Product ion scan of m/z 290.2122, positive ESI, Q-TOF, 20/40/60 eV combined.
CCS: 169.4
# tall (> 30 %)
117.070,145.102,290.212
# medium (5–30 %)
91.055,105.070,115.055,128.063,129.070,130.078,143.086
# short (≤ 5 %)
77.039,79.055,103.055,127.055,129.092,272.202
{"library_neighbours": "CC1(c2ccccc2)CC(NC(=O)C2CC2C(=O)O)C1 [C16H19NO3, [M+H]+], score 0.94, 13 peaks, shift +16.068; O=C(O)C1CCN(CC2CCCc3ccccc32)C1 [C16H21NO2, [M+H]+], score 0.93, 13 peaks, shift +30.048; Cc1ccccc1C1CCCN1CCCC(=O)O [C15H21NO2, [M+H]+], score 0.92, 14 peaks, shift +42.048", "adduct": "[M+H]+", "neutral_mass": "289.2042", "formula": "C18H27NO2", "precursor_ion": "C18H28NO2+", "smiles": "CC1(c2ccccc2)CC(NCC2(CO)CCOCC2)C1"}
